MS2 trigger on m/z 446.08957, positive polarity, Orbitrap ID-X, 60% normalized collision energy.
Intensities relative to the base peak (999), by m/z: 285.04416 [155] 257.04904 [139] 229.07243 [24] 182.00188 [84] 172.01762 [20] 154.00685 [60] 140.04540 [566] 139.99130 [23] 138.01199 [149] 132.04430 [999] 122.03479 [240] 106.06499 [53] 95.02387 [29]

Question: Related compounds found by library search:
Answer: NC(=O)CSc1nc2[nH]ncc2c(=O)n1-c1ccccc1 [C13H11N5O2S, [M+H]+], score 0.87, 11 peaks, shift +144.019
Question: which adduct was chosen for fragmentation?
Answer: [M+H]+
Question: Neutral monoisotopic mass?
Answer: 445.0820
Question: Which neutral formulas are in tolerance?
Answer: C12H25ClFNO11S (+0.5 ppm), C20H14F3N5O2S (+0.6 ppm), C19H21F2NO5S2 (-1.4 ppm), C15H9F6N9O (-2.5 ppm), C14H16F5N5O4S (-4.5 ppm); 149 CHNOPSFCl formulas within 5 ppm
Question: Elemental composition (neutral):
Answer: C20H14F3N5O2S
Question: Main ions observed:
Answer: 285.04416 C13H9N4O2S+; 257.04904 C12H9N4OS+; 132.04430 C8H6NO+
Question: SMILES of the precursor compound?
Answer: O=C(CSc1nc2[nH]ncc2c(=O)n1-c1ccccc1)Nc1cccc(C(F)(F)F)c1
